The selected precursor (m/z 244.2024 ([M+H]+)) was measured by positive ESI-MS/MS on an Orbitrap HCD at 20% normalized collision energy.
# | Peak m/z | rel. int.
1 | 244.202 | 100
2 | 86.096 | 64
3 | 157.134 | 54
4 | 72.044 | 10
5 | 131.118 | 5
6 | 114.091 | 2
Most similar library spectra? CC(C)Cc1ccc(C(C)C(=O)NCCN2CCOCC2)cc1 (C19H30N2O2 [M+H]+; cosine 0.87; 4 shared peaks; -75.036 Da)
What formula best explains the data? C12H25N3O2
For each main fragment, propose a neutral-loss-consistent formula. 157.134 C8H17N2O+, 86.096 C5H12N+, 72.044 C3H6NO+
What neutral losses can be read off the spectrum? C4H9NO (morpholine) to 157.134
Do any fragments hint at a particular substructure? 86.096 = leucine/isoleucine immonium
In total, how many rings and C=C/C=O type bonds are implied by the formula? 2
Which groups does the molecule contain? amide, primary amine, tertiary amine, morpholine
SMILES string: CCC(C)C(N)C(=O)NCCN1CCOCC1
What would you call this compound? (2S,3S)-2-Amino-3-methyl-N-(2-morpholinoethyl)pentanamide
